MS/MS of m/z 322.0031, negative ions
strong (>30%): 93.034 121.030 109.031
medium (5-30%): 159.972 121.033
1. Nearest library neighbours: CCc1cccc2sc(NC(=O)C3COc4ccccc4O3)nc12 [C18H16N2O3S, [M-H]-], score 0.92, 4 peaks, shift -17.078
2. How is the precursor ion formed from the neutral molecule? [M-H]-
3. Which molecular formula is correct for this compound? C15H11Cl2NO3
4. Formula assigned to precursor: C15H10Cl2NO3-
5. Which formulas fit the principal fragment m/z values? 121.030 C7H5O2-; 109.031 C6H5O2-; 93.034 C6H5O-
6. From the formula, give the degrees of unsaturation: 10
7. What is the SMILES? O=C(Nc1cccc(Cl)c1Cl)C1COc2ccccc2O1
8. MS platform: Bruker timsTOF Pro 2
9. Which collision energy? 40 eV
10. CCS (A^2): 171.2
